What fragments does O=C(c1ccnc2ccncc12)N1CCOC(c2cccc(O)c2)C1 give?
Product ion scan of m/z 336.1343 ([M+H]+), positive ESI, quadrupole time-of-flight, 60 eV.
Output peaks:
strong (>30%): 104.050 129.045 130.053 131.061 159.056
medium (5-30%): 75.024 77.039 78.034 102.035 103.042 175.051
weak (<5%): 143.061 144.068 157.041
